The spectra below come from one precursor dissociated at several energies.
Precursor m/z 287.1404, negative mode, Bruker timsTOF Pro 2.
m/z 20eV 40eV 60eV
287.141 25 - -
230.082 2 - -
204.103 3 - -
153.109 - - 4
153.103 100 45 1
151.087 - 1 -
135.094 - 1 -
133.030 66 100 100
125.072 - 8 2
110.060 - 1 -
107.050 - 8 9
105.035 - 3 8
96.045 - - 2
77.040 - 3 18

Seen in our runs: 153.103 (C8H13N2O-) tops the low-energy scan, 133.030 (C8H5O2-) tops the high-energy scan.
{"adduct": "[M-H]-", "formula": "C16H20N2O3", "smiles": "N(C(=O)C1CCCN1C(=O)Cc1ccccc1O)C1CC1"}
